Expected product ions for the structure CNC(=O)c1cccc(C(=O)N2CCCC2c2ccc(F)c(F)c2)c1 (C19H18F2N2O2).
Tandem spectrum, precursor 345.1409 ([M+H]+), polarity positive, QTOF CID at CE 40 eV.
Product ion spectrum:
STRONG (> 30 %): 162.056 [C9H8NO2+] | MEDIUM (5–30 %): 106.066 / 127.036 [C7H5F2+] / 134.061 / 147.061 / 167.067 [C10H9F2+] | WEAK (≤ 5 %): 103.018 [C7H3O+] / 152.045 [C9H6F2+]
Collision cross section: 175.6
